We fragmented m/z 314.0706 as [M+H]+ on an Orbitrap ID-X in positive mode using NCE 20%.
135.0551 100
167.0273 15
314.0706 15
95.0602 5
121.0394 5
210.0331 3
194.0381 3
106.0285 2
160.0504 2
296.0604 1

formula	C14H11N5O2S
fragments	167.0273 C7H7N2OS+, 135.0551 C7H7N2O+, 121.0394 C6H5N2O+, 95.0602 C5H7N2+
smiles	O=C(CSc1nnc(-c2cccnc2)o1)Nc1ccccn1
